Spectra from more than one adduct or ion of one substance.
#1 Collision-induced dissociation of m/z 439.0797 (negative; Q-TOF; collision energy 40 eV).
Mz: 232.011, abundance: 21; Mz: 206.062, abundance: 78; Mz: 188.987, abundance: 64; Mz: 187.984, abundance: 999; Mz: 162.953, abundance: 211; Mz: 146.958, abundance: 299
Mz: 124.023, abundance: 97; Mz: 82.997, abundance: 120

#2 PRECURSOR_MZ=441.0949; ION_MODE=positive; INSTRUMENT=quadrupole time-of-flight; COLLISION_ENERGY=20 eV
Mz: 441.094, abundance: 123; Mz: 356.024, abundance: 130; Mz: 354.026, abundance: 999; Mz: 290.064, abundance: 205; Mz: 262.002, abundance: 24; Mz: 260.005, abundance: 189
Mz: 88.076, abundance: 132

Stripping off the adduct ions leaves 440.0870 from 439.0797 as [M-H]-; 440.0876 from 441.0949 as [M+H]+.
{"formula": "C22H20N2O4S2", "fragments": "from the [M+H]+ precursor, 354.026 C18H12NO3S2+; 290.064 C18H12NOS+; 260.005 C9H10NO4S2+; 88.076 C4H10NO+", "name": "N-(9H-fluoren-2-yl)-3-(morpholine-4-sulfonyl)thiophene-2-carboxamide", "smiles": "O=C(Nc1ccc2c(c1)Cc1ccccc1-2)c1sccc1S(=O)(=O)N1CCOCC1"}
